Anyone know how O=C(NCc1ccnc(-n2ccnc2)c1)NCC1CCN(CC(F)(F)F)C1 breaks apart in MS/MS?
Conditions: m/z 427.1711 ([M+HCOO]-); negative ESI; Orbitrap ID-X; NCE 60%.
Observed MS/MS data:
TALL [above 30% of base peak]:
44.9979, 67.0299 [C3H3N2-], 144.0568 [C8H6N3-]
MEDIUM [5-30%]:
173.0836 [C9H9N4-]
SHORT [below 5%]:
41.9983 [CNO-], 188.0471, 197.0706 [C10H7N5-]
